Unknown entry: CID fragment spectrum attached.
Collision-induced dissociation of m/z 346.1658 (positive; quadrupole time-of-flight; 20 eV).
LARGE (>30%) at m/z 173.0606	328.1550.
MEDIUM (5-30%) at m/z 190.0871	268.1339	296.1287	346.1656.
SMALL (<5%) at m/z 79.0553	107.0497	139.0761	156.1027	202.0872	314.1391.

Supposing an [M+H]+ ion, M works out to 346.1658 - 1.0073 = 345.1585 Da.
Elemental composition C19H23NO5 (+2.6 ppm, RDBE 9), picked from 48 formulas within 10 ppm.
Diagnostic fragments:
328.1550 C19H22NO4+, loss of water (H2O)
296.1287 C18H18NO3+, loss of CH6O2
268.1339 C17H18NO2+, loss of C2H6O3
190.0871 C11H12NO2+, loss of C8H12O3
173.0606 C11H9O2+, loss of C8H15NO3
Structural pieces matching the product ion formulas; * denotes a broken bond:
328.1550 *C1CC(C(=O)OC)CC1CNC(=O)c1coc2ccc(CC)cc12
296.1287 *C(=O)C1CC(*)C(CNC(=O)c2coc3ccc(CC)cc23)C1
268.1339 *C1CC(*)C(CNC(=O)c2coc3ccc(CC)cc23)C1
190.0871 *NC(=O)c1coc2ccc(CC)cc12
The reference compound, CCc1ccc2occ(C(=O)NCC3CC(C(=O)OC)CC3O)c2c1, has the formula C19H23NO5.
